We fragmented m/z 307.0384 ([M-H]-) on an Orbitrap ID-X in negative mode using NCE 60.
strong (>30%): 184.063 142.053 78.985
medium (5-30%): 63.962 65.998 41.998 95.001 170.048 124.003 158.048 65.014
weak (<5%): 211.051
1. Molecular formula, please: C13H12N2O5S
2. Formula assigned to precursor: C13H11N2O5S-
3. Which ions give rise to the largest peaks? 170.048 C10H6N2O-, 142.053 C9H6N2-, 78.985 CH3O2S-, 63.962 O2S-, 41.998 CNO-
4. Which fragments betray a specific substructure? 41.998 = cyanate
5. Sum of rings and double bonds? 9
6. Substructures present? ester, sulfone, methoxy, benzene ring, pyrimidine
7. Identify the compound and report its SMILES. COC(=O)c1c(S(C)(=O)=O)[nH]c(-c2ccccc2)nc1=O
